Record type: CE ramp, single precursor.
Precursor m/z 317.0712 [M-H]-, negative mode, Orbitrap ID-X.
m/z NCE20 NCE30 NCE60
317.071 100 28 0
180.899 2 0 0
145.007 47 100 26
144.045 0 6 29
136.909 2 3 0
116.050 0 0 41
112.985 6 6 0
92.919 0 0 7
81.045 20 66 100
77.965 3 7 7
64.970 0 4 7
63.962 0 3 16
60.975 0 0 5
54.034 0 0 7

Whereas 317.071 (C14H13N4O3S-) is the most intense fragment under gentle conditions, 81.045 (C4H5N2-) prevails under harsh ones.
1. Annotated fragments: 116.050 C8H6N-, 81.045 C4H5N2-, 63.962 O2S-
2. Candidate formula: C14H14N4O3S
3. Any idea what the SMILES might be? Cn1cc(S(=O)(=O)NCc2cccnc2-c2ccco2)cn1
